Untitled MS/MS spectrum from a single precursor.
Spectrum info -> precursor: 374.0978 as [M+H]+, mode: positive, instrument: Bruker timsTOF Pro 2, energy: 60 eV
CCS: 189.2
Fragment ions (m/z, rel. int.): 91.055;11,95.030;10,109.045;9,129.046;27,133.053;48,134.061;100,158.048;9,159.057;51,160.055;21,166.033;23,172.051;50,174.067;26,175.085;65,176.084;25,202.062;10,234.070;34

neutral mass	373.0896
precursor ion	C18H17FN3O3S+
diagnostic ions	109.045 = fluorobenzyl
formula	C18H16FN3O3S
smiles	COc1ccc(-c2nsc(NC(=O)C(C)Oc3ccccc3F)n2)cc1
name	2-(2-fluorophenoxy)-N-[3-(4-methoxyphenyl)-1,2,4-thiadiazol-5-yl]propanamide
